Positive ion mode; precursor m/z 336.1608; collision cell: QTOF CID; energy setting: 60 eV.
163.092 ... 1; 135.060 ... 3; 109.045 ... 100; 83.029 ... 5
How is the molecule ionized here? [M+H]+
Possible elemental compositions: C18H22FNO4 (+0.7 ppm), C12H24F3NO6 (-6.1 ppm), C11H25N7OS2 (-8.0 ppm); 40 CHNOPSFCl formulas within 10 ppm
MolecularFormula: C18H22FNO4
Which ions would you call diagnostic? 109.045 = fluorobenzyl
functional_groups: carboxylic acid; amide; benzene ring; morpholine; aryl fluoride
Structure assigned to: 2-{4-[1-(3-fluorophenyl)cyclopentanecarbonyl]morpholin-2-yl}acetic acid
Write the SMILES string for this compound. O1CCN(C(=O)C2(c3cccc(F)c3)CCCC2)CC1CC(=O)O
